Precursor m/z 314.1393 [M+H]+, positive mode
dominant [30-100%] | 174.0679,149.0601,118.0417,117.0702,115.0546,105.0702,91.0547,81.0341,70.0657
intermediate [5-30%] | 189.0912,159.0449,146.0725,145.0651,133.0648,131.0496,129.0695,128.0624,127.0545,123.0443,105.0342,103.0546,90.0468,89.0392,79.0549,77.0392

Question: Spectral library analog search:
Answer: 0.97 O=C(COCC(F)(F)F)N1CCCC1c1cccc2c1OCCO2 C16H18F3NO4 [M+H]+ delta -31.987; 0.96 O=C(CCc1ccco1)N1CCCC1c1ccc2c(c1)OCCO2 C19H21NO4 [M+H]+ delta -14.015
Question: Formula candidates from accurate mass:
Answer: C10H21ClFN5O3 (+1.0 ppm), C12H25Cl2N3O2 (-1.1 ppm), C18H19NO4 (+2.0 ppm), C8H17F2N7O4 (+3.2 ppm), C9H18F3N7S (+7.6 ppm); 37 CHNOPSFCl formulas within 10 ppm
Question: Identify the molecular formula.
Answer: C18H19NO4
Question: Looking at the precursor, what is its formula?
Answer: C18H20NO4+
Question: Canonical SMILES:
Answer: O=C(Cc1ccoc1)N1CCCC1c1cccc2c1OCCO2
Question: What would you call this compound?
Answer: 1-[2-(2,3-dihydro-1,4-benzodioxin-5-yl)pyrrolidin-1-yl]-2-(furan-3-yl)ethan-1-one
Question: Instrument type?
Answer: Bruker timsTOF Pro 2
Question: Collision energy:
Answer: 60 eV
Question: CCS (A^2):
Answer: 170.1
